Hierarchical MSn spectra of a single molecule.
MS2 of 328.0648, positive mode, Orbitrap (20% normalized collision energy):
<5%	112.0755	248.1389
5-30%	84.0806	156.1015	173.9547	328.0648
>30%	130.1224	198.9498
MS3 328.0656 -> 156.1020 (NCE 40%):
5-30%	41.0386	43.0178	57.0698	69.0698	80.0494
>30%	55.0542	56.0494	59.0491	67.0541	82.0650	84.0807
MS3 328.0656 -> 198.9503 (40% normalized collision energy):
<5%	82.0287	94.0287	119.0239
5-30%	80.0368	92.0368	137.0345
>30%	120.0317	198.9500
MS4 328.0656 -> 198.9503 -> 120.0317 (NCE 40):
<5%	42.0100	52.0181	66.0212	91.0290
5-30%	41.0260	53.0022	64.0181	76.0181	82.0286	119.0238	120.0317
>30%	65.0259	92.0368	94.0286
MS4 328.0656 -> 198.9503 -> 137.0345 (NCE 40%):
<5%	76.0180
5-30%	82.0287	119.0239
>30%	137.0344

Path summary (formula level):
C13H19BrN3O2+ -(C5H5BrN2)-> C8H14NO2+
C13H19BrN3O2+ -(C7H15NO)-> C6H4BrN2O+ -(Br)-> C6H4N2O+
1. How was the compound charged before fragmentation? [M+H]+
2. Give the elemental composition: C13H18BrN3O2
3. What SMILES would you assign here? CCOCC1CCN(C(=O)Nc2ccncc2Br)C1
